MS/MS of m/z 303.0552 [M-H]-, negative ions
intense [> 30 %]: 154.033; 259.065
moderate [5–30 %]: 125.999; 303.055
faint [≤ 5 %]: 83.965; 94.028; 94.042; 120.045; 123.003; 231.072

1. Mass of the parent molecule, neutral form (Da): 304.0630
2. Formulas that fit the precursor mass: C13H12N4O3S (-1.8 ppm), C10H10F2N4O5 (+1.8 ppm), C12H16O7S (+2.6 ppm); 70 CHNOPSFCl formulas within 10 ppm
3. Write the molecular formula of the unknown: C13H12N4O3S
4. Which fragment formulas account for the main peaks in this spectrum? 259.065 C12H11N4OS-
5. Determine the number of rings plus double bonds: 10
6. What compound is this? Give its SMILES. O=C(O)C1CCCN1C(=O)c1csc(-c2ncccn2)n1
7. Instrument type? Bruker timsTOF Pro 2
8. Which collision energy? stepped 20/40/60 eV
9. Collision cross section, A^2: 229.5
